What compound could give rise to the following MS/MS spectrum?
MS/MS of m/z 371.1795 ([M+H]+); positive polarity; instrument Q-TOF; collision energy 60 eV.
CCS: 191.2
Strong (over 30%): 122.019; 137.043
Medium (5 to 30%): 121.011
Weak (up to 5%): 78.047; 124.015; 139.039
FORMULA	C21H26N2O2S
SMILES	COc1ccc2c(c1)CCCN2C(=O)CN(C)Cc1ccc(SC)cc1
